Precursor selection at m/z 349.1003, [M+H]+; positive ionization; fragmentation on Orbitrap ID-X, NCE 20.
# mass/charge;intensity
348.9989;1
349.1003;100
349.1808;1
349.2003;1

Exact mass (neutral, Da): 348.0932
Deduce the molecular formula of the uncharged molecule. C20H16N2O2S
